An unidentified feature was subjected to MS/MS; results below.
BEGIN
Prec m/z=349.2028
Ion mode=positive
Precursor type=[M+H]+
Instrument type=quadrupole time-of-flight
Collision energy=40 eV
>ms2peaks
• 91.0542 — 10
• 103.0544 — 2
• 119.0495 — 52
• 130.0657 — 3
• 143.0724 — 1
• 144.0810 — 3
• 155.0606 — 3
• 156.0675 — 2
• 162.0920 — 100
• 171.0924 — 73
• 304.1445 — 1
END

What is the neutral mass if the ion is [M+H]+? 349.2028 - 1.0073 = 348.1955 Da.
35 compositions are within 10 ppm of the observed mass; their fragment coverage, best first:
C21H24N4O +1.5 ppm, 99%
C18H25FN4O2 -1.8 ppm, 98%
C19H29N2O2P -3.3 ppm, 98%
C18H28N4OS -8.2 ppm, 98%
C20H29ClN2O -3.8 ppm, 97%
Tied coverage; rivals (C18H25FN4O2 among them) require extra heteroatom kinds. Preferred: C21H24N4O, +1.5 ppm, RDBE 12.
Candidate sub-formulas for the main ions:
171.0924 C11H11N2+, loss of C10H14N2O
162.0920 C10H12NO+, loss of C11H13N3
119.0495 C8H7O+, loss of C13H18N4
91.0542 C7H7+, loss of C14H18N4O; benzyl/tropylium
Identified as CN(C)Cc1ccccc1C(=O)NCc1cccc(-c2cnn(C)c2)c1 (molecular formula C21H24N4O).
